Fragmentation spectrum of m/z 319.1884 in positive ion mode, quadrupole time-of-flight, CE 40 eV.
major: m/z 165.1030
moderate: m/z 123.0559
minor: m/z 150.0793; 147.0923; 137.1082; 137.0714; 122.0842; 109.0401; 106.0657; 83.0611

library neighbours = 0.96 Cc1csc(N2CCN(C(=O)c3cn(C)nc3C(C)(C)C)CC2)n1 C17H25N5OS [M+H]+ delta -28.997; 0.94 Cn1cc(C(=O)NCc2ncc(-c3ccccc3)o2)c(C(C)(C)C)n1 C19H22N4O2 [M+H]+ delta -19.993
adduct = [M+H]+
formula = C15H22N6O2
fragments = 165.1030 C9H13N2O+, 147.0923 C9H11N2+, 123.0559 C6H7N2O+
rdbe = 8
smiles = CNC(=O)Cn1cc(NC(=O)c2cn(C)nc2C(C)(C)C)cn1
